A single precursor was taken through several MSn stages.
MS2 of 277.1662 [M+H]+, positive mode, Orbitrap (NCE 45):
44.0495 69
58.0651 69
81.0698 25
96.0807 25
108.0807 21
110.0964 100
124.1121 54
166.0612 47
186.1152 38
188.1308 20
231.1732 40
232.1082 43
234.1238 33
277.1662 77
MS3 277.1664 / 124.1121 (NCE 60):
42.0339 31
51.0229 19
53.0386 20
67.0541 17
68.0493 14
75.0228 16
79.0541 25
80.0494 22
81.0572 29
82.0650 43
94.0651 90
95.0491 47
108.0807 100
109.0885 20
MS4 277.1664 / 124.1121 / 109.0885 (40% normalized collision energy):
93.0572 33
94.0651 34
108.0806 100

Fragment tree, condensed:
C14H21N4O2+, minus C6H7N3O2 gives C8H14N+, minus CH3 gives C7H11N+
formula: C14H20N4O2
smiles: Cc1nc(N2CC3CCN(C)CC3C2)ccc1[N+](=O)[O-]
